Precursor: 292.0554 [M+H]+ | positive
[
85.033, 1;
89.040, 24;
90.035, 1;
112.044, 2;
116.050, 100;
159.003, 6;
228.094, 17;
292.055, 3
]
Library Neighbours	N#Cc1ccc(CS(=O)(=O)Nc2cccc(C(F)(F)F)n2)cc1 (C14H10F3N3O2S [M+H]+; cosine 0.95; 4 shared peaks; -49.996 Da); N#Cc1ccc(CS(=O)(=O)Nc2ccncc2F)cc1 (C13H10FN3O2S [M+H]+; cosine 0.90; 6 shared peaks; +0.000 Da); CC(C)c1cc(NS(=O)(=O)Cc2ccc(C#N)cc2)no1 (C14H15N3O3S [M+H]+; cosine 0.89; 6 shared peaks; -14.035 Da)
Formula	C13H10FN3O2S
Precursor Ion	C13H11FN3O2S+
Fragments	159.003 C5H4FN2OS+
Smiles	N#Cc1ccc(CS(=O)(=O)Nc2ncccc2F)cc1
Instrument	Bruker timsTOF Pro 2
Collision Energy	20/40/60 eV combined
Ccs	158.9
